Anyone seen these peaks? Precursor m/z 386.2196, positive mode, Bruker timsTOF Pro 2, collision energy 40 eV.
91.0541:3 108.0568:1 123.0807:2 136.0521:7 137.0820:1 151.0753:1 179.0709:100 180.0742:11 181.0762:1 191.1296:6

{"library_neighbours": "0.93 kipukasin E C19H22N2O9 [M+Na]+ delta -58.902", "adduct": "[M+H]+", "formula": "C20H27N5O3", "rdbe": "10", "groups": "amide, methoxy, benzene ring, pyrrolidine, pyrimidine", "smiles": "CNc1cc(N2CCCC2CNC(=O)c2ccc(OC)c(OC)c2C)ncn1"}
